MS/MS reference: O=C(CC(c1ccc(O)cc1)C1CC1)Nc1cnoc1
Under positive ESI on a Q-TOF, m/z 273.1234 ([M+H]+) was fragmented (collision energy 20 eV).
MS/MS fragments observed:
dominant: 147.081 [C10H11O+] | intermediate: 124.076, 137.071 [C7H9N2O+], 152.071, 179.082 [C9H11N2O2+], 189.065, 273.124 [C15H17N2O3+] | minor: 107.050 [C7H7O+]
CCS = 167.7
